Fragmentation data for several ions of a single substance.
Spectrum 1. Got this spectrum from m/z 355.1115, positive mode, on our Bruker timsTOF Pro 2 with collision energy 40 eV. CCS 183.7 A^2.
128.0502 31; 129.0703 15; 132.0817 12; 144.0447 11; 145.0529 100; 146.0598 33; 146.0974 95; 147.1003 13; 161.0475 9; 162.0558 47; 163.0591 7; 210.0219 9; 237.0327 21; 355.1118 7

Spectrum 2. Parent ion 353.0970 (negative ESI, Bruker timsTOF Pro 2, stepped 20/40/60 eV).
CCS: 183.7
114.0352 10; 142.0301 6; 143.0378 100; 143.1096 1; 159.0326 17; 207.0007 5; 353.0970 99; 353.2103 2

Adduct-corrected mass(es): 354.1042 from 355.1115 as [M+H]+, 354.1043 from 353.0970 as [M-H]-.
Write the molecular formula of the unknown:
C19H18N2O3S
Peak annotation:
from the [M-H]- precursor, 143.0378 C9H5NO-; 142.0301 C9H4NO-; 114.0352 C8H4N-
Compound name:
6-[(1-methyl-1,2,3,4-tetrahydroisoquinolin-2-yl)sulfonyl]-1,2-dihydroquinolin-2-one
Assigned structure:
O=S(=O)(c1ccc2[nH]c(=O)ccc2c1)N1CCc2ccccc2C1C
